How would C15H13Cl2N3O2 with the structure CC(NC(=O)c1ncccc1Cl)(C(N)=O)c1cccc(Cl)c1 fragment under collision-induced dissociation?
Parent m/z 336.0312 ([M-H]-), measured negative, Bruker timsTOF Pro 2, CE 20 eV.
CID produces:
ProductMz	intensity	label
257.049	1.00	C14H10ClN2O-
293.023	0.98	C14H11Cl2N2O-
242.024	0.53
223.029	0.33	C10H8ClN2O2-
Ion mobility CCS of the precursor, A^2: 175.7
